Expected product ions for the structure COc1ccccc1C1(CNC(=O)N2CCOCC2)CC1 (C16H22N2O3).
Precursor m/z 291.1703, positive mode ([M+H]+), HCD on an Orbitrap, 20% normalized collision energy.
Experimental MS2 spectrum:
m/z (Th) = 70.0287 88.0756 114.0549 119.0490 131.0814 161.0960 204.1019 291.1705
I = 6 25 64 2 27 100 12 21
